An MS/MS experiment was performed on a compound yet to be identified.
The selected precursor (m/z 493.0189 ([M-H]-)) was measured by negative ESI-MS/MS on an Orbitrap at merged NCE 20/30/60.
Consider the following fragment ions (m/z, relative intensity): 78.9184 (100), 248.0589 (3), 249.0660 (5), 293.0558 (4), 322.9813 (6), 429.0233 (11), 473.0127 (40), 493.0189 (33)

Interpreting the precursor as [M-H]- gives M = 493.0189 + 1.0073, i.e. 494.0262 Da.
Elemental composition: C24H16BrFN2O4, -3.2 ppm, RDBE 17.
Sub-formulas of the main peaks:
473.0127 C24H14BrN2O4-, loss of hydrogen fluoride (FH)
429.0233 C23H14BrN2O2-, loss of CHFO2
293.0558 C16H9N2O4-, loss of C8H6BrF
249.0660 C15H9N2O2-, loss of C9H6BrFO2
78.9184 Br-, loss of C24H15FN2O4; bromide
Fragment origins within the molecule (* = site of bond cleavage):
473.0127 *c1cc(-c2nc3cc(CC(=O)O)ccc3o2)ccc1NC(=O)C=Cc1ccc(Br)cc1
429.0233 *Cc1ccc2oc(-c3ccc(NC(=O)C=Cc4ccc(Br)cc4)c(*)c3)nc2c1
293.0558 *C(=O)Nc1ccc(-c2nc3cc(CC(=O)O)ccc3o2)cc1*
The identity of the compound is O=C(O)Cc1ccc2oc(-c3ccc(NC(=O)C=Cc4ccc(Br)cc4)c(F)c3)nc2c1, formula C24H16BrFN2O4.
